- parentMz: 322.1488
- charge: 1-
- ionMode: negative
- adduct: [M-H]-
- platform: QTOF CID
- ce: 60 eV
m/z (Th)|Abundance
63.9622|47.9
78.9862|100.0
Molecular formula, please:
C17H25NO3S
Identify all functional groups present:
amide, sulfone, benzene ring
Enter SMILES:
CC(C)(C)c1ccc(C(=O)NCC2(CS(C)(=O)=O)CC2)cc1
